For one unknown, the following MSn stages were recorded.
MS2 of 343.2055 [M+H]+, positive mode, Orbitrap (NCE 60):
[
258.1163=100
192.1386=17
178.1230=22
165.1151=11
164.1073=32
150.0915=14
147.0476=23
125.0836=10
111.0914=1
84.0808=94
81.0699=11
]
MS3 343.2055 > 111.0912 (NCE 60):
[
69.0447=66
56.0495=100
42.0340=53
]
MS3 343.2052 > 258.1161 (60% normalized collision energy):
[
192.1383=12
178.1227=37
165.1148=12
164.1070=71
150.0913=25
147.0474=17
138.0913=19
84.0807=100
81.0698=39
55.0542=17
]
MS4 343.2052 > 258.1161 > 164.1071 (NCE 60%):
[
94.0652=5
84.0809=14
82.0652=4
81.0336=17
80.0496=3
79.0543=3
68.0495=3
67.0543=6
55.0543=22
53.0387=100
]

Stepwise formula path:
C17H31N2O3S+ -(C11H20O3S)-> C6H11N2+
C17H31N2O3S+ -(C5H11N)-> C12H20NO3S+ -(C2H6O2S)-> C10H14NO+
formula	C17H30N2O3S
smiles	O=C(CC1CCCS(=O)(=O)C1)N1CCCC1CN1CCCCC1
